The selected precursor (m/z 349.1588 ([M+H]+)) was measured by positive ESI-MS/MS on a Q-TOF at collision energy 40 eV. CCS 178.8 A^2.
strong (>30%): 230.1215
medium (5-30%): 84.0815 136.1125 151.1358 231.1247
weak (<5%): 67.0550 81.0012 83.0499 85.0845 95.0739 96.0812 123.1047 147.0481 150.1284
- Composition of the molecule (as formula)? C18H24N2O3S
- What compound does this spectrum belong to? 2-(1-{[1-(methanesulfonylmethyl)cyclopropyl]methyl}piperidin-2-yl)-1,3-benzoxazole
- SMILES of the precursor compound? CS(=O)(=O)CC1(CN2CCCCC2c2nc3ccccc3o2)CC1
